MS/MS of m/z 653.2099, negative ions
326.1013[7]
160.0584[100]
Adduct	[2M-H]-
Neutral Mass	327.1082
Formula	C16H16F3NO3
Fragments	326.1013 C16H15F3NO3-; 160.0584 C7H8F2NO-
Rdbe	8
Groups	carboxylic acid, amide, benzene ring, aryl fluoride
Smiles	O=C(NCC(C(=O)O)c1ccc(F)cc1)C1CC2(C1)CC2(F)F
Instrument	Bruker timsTOF Pro 2
Collision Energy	40 eV
Ccs	246.6
